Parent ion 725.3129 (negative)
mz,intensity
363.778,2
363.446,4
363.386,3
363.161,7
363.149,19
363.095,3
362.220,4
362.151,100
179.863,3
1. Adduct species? [2M-H]-
2. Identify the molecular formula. C21H21N3O3
3. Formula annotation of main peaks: 362.151 C21H20N3O3-
4. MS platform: Bruker timsTOF Pro 2
5. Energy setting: stepped 20/40/60 eV
6. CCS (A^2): 259.7
